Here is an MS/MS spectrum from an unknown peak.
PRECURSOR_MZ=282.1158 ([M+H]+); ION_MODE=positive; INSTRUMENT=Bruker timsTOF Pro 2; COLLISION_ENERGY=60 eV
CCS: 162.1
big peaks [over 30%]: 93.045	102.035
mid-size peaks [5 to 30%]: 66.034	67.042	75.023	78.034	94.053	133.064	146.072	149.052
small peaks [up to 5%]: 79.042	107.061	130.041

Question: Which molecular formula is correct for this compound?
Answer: C15H12FN5
Question: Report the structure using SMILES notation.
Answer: N#Cc1ccc(NCCc2nnc3ccccn23)c(F)c1
